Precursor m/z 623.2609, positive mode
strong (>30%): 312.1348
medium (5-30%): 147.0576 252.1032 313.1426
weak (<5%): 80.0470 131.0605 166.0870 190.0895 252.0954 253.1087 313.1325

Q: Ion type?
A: [2M+H]+
Q: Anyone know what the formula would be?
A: C17H17N3O3
Q: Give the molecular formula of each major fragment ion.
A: 312.1348 C17H18N3O3+; 252.1032 C16H14NO2+; 166.0870 C9H12NO2+
Q: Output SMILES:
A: COc1cc(C)c2c(c1)OC1(c3cccnc3)CC2NC(=O)N1
Q: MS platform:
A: Bruker timsTOF Pro 2
Q: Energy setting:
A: 20/40/60 eV combined
Q: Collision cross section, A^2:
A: 251.2
